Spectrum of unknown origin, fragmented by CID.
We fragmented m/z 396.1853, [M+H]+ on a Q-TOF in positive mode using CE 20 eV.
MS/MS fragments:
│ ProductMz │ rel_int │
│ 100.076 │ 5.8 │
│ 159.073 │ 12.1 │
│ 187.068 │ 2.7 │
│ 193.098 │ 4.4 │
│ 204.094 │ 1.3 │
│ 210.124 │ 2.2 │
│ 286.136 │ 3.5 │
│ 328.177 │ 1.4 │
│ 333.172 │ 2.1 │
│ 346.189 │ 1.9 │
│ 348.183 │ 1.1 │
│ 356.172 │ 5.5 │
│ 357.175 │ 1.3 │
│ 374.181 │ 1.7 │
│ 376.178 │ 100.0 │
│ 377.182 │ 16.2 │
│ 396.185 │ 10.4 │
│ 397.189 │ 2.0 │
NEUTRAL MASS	395.1769
FRAGMENTS	376.178 C18H23FN5O3+; 356.172 C18H22N5O3+; 286.136 C13H18F2N3O2+; 159.073 C7H9F2N2+; 100.076 C5H10NO+
NEUTRAL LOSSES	FH (hydrogen fluoride) to 376.178
FORMULA	C18H23F2N5O3
SMILES	O=C(Cc1c(C)nn(C(F)F)c1C)NC1(c2nc(C3CC3)no2)CCOCC1
